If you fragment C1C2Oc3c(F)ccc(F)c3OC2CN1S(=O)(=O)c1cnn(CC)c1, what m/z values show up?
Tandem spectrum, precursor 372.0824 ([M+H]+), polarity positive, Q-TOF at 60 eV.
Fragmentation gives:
msms:
  81.0452: 50  # C4H5N2+
  96.0687: 78  # C5H8N2+
  113.0711: 53
  127.0354: 42  # C7H5F2+
  130.9912: 100  # C3H3N2O2S+
  157.0113: 38
  159.0227: 72
  183.0268: 42
CCS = 174.1
